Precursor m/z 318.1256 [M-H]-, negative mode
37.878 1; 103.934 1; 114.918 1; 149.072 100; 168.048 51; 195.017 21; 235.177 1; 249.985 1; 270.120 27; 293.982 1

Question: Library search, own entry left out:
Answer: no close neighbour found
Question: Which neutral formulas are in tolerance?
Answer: C16H18FN3O3 (-1.1 ppm), C10H19FN7O2P (+2.2 ppm), C9H24ClFN5O2P (-3.6 ppm), C14H15F2N7 (-8.8 ppm), C12H22N3O5P (+9.9 ppm); 42 CHNOPSFCl formulas within 10 ppm
Question: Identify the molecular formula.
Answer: C16H18FN3O3
Question: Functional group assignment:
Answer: amide, methoxy, benzene ring, imidazole, aryl fluoride
Question: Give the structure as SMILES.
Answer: COc1cccc(C(=O)NC2(c3nc(C)c[nH]3)CCOC2)c1F
Question: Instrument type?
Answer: Bruker timsTOF Pro 2
Question: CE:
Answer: 20/40/60 eV combined
Question: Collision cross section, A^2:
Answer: 193.3
